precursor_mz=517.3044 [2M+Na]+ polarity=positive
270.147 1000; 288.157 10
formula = C15H21NO2
instrument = Bruker timsTOF Pro 2
collision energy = 20 eV
ccs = 243.1
